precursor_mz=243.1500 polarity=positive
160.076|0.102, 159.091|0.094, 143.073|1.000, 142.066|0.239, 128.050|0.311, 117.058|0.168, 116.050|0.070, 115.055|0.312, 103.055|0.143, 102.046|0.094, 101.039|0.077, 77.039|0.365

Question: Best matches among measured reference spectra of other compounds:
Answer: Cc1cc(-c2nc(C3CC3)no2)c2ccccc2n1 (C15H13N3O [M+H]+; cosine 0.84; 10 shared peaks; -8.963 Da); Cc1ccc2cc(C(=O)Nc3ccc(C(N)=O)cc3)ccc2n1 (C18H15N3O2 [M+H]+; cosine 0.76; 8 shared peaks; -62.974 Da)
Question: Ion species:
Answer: [M+H]+
Question: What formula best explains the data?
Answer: C15H18N2O
Question: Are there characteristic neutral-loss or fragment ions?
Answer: 77.039 = phenyl
Question: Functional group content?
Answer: amide; benzene ring; pyridine
Question: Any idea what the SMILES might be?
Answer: Cc1cc(C(=O)NCC(C)C)c2ccccc2n1
Question: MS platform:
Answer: Bruker timsTOF Pro 2
Question: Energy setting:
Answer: 60 eV
Question: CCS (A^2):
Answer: 161.1
